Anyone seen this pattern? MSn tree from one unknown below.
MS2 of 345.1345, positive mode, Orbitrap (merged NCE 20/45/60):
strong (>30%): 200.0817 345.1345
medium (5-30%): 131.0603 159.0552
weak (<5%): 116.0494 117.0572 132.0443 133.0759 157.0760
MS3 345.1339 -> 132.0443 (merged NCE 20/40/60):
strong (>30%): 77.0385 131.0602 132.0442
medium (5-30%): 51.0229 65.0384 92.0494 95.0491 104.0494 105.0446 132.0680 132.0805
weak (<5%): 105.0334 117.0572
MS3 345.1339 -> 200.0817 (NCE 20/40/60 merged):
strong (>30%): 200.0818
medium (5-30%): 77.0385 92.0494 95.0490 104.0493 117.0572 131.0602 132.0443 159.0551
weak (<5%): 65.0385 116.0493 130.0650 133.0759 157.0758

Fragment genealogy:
C20H17N4O2+ -(C9H7NO)-> C11H10N3O+
Precursor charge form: [M+H]+
Which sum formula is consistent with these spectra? C20H16N4O2
What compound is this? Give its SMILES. Cc1cc(NC(=O)c2cc(-c3ccccc3)on2)n(-c2ccccc2)n1
